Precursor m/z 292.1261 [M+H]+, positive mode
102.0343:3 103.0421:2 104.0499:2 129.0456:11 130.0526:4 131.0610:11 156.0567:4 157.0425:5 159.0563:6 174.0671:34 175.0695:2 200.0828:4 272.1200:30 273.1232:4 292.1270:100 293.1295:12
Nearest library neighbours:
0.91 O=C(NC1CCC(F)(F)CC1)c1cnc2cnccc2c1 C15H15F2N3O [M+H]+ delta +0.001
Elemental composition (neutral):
C15H15F2N3O
Best-matching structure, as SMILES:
O=C(NC1CCC(F)(F)CC1)c1ccnc2ccncc12
Which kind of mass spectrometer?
Bruker timsTOF Pro 2
CE:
stepped 20/40/60 eV
Collision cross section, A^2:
171.4
